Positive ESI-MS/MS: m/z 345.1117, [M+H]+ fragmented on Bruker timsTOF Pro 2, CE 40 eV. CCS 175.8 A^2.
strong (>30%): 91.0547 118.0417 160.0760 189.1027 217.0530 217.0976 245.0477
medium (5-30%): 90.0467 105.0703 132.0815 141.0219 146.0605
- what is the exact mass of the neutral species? 344.1040
- Assign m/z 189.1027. C11H13N2O+
- Elemental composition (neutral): C17H17ClN4O2
- Compute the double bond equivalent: 11
- Structure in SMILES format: O=C1CN(C(=O)c2ccc(CNc3ncccc3Cl)cc2)CCN1
